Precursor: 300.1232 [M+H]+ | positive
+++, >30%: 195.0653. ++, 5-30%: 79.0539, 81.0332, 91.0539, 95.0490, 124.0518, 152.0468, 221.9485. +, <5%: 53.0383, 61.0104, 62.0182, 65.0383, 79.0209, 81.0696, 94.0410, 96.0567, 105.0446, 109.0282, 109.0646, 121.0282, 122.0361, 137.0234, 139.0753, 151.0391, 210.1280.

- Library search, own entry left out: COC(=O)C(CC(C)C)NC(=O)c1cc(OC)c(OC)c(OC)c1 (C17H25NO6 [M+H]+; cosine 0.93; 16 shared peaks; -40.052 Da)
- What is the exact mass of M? 299.1158
- Molecular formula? C17H17NO4
- Fragmentation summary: 109.0646 C7H9O+; 91.0539 C7H7+; 79.0539 C6H7+
- Motif-indicating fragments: 91.0539 = benzyl/tropylium
- Anyone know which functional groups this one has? carboxylic acid; carbamate; benzene ring
- Which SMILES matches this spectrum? O=C(O)CC(NC(=O)OCc1ccccc1)c1ccccc1
- Instrument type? Orbitrap ID-X
- Collision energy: NCE 15/20/60 merged
